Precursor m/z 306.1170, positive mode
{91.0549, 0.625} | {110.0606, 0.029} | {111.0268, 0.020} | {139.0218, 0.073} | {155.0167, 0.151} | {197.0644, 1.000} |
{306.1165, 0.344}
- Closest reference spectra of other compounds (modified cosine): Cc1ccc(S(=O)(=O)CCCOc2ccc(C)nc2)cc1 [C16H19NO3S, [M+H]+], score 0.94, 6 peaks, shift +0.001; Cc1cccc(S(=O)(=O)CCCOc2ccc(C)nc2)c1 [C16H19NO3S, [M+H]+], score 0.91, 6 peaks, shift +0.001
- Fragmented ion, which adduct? [M+H]+
- Candidate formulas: C11H14F3N5O2 (-0.8 ppm), C9H19N7OS2 (+1.6 ppm), C16H19NO3S (+3.8 ppm), C9H19F3N3O3P (-6.2 ppm); 37 CHNOPSFCl formulas within 10 ppm
- What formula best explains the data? C16H19NO3S
- Top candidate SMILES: O=S(=O)(CCCOc1cccnc1C)c1cccc(C)c1
- Identify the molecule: 2-methyl-3-[3-(3-methylbenzenesulfonyl)propoxy]pyridine
- Instrument: Bruker timsTOF Pro 2
- Energy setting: 20/40/60 eV combined
- Collision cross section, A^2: 170.3
